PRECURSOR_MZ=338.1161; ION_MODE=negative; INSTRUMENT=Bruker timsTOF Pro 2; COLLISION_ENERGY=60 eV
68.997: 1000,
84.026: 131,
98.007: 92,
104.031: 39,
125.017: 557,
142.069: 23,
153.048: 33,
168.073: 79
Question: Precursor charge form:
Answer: [M-H]-
Question: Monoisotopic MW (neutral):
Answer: 339.1228
Question: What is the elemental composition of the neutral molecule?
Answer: C13H20F3N3O2S
Question: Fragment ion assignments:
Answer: 153.048 C4H7F2N2O2-, 125.017 C5H5N2S-, 104.031 C4H4F2N-, 98.007 C4H4NS-
Question: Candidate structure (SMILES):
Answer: C(C)(C)Cc1nc(C)sc1NC(=O)N(C)CC(O)C(F)(F)F
